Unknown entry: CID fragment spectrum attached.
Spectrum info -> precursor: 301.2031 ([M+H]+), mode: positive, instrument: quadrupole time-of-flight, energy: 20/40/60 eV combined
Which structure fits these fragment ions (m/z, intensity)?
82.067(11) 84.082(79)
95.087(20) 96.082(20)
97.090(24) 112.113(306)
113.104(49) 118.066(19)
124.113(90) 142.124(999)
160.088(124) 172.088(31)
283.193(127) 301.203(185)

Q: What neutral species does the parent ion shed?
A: H2O (water) to 283.193
Q: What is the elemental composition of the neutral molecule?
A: C17H24N4O
Q: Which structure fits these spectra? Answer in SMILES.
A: Cn1c(CN2CCCC2C(C)(C)O)nnc1-c1ccccc1
Q: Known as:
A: 2-{1-[(4-methyl-5-phenyl-4H-1,2,4-triazol-3-yl)methyl]pyrrolidin-2-yl}propan-2-ol
